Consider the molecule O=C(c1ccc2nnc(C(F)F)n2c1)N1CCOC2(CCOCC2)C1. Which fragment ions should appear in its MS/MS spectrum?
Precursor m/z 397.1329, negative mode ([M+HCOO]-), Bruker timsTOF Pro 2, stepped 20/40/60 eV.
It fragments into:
- 120.0238: 3
- 168.0363: 8 = C7H4F2N3-
- 168.0423: 7
- 178.0413: 4
- 197.0320: 4
- 217.0721: 5 = C10H9N4O2-
- 321.1131: 9
- 321.1215: 4
- 351.1215: 13
- 351.1288: 64 = C16H17F2N4O3-
- 353.1446: 100 = C16H19F2N4O3-
- 397.1336: 5
CCS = 186.5
